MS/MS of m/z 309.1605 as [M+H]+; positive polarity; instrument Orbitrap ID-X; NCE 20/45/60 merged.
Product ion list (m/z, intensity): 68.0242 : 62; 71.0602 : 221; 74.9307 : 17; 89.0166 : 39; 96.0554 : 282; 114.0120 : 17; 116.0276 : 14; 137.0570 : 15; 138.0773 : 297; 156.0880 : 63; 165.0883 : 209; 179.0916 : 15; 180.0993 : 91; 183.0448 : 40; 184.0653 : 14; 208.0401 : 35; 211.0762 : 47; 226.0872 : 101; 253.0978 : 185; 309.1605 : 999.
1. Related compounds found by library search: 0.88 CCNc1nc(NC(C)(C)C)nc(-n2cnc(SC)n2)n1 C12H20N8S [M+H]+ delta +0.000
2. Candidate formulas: C12H20N8S (+0.2 ppm), C14H23F3N2S (-0.6 ppm), C16H21FN2O3 (-1.3 ppm), C10H22FN6O2P (+2.1 ppm); 15 CHNOPSFCl formulas within 5 ppm
3. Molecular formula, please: C12H20N8S
4. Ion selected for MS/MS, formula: C12H21N8S+
5. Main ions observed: 253.0978 C8H13N8S+; 138.0773 C5H8N5+; 68.0242 C2H2N3+
6. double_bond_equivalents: 7
7. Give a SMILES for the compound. CCC(C)Nc1nc(N(C)C)nc(-n2cnc(SC)n2)n1
8. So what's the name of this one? N4-(BUTAN-2-YL)-N2,N2-DIMETHYL-6-[3-(METHYLSULFANYL)-1H-1,2,4-TRIAZOL-1-YL]-1,3,5-TRIAZINE-2,4-DIAMINE
